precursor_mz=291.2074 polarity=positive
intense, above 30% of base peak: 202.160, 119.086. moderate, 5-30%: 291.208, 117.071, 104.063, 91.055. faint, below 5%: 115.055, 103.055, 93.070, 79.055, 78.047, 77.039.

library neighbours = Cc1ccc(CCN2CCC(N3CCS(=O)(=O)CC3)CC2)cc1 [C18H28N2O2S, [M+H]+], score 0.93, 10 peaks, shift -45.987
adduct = [M+H]+
formula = C17H26N2O2
fragments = 202.160 C14H20N+, 119.086 C9H11+, 91.055 C7H7+
groups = carboxylic acid; tertiary amine; benzene ring; piperidine
smiles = C1CC(N(C)CC(=O)O)CCN1Cc1ccc(CC)cc1
instrument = Bruker timsTOF Pro 2
collision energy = stepped 20/40/60 eV
ccs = 167.7
